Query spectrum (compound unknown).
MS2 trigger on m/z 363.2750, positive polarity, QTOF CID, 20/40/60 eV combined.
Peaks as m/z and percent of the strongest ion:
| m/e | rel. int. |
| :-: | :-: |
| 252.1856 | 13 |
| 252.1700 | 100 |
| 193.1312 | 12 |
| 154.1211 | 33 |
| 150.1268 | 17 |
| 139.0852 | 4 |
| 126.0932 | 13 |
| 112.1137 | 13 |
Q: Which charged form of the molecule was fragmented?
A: [M+NH4]+
Q: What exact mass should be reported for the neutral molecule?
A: 345.2416
Q: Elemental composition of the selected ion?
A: C20H35N4O2+
Q: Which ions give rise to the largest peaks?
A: 252.1700 C13H22N3O2+, 193.1312 C11H17N2O+, 154.1211 C9H16NO+, 150.1268 C10H16N+, 139.0852 C7H11N2O+
Q: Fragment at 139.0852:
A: C7H11N2O+
Q: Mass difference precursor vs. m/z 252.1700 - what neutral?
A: C7H13N
Q: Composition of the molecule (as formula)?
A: C20H31N3O2
Q: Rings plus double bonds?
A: 7
Q: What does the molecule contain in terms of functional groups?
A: amide; tertiary amine; piperazine
Q: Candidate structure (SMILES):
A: CN1CCN(C(=O)C2(C)CC=CC2)CC1CNC(=O)C1(C)CC=CC1
